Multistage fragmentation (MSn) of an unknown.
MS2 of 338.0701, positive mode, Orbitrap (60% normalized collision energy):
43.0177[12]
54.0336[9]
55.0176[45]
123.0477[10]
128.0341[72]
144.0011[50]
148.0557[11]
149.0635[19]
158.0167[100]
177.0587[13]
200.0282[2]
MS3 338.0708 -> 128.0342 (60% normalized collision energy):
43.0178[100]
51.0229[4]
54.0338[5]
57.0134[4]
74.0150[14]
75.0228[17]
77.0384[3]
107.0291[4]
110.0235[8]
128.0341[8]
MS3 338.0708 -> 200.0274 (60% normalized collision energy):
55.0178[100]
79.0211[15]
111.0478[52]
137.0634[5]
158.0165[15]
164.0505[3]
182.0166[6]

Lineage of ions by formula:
C15H14ClFN3O3+ -(C6H6N2O2)-> C9H8ClFNO+
adduct: [M+H]+
formula: C15H13ClFN3O3
smiles: Cc1cc(C(=O)N2CC(C(=O)Nc3ccc(F)c(Cl)c3)C2)no1
